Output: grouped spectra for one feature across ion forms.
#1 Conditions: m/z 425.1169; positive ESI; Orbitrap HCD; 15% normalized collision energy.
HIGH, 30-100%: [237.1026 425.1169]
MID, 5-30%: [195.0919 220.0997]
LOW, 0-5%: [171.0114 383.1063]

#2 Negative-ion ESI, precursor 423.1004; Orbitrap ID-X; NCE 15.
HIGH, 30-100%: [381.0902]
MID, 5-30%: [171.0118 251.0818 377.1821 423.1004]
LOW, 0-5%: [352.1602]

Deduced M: 424.1096 from 425.1169 as [M+H]+; 424.1077 from 423.1004 as [M-H]-.
Formula	C22H20N2O5S
Fragments	from the [M+H]+ precursor, 383.1063 C20H19N2O4S+, 237.1026 C15H13N2O+, 195.0919 C13H11N2+, 171.0114 C7H7O3S+
Class	Sulfanilides
Smiles	COc1ccc(S(=O)(=O)N(C(C)=O)c2ccccc2C=Cc2cc[n+]([O-])cc2)cc1
